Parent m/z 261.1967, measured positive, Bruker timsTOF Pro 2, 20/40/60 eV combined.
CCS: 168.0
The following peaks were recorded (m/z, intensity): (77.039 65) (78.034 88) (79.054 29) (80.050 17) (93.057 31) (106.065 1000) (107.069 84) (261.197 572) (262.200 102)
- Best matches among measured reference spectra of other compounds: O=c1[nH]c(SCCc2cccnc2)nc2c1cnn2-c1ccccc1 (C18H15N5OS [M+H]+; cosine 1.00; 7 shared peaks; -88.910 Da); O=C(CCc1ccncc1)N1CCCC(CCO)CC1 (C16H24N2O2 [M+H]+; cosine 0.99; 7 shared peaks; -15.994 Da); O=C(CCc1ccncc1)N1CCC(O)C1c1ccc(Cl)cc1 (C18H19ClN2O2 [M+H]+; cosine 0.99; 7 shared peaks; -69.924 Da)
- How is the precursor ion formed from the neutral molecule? [M+H]+
- Top-ranked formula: C16H24N2O
- Name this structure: 3-cyclohexyl-N-[2-(pyridin-3-yl)ethyl]propanamide
- SMILES: O=C(CCC1CCCCC1)NCCc1cccnc1
